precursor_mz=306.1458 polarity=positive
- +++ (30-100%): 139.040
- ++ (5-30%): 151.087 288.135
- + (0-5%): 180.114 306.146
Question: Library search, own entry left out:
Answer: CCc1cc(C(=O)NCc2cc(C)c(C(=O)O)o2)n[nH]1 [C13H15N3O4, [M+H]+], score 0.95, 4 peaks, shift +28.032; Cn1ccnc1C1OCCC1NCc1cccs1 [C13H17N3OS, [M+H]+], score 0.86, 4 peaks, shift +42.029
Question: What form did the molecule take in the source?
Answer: [M+H]+
Question: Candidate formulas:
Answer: C13H24NO5P (-2.2 ppm), C15H19N3O4 (+3.2 ppm), C12H23N3O4S (-7.9 ppm); 27 CHNOPSFCl formulas within 10 ppm
Question: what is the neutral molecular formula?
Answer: C15H19N3O4
Question: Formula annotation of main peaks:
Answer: 288.135 C15H18N3O3+; 180.114 C9H14N3O+; 151.087 C8H11N2O+; 139.040 C7H7O3+
Question: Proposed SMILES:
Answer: Cc1cc(CNC(=O)c2cc(C(C)(C)C)n[nH]2)oc1C(=O)O
Question: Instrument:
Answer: Bruker timsTOF Pro 2
Question: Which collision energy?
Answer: 20 eV
Question: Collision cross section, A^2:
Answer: 174.8
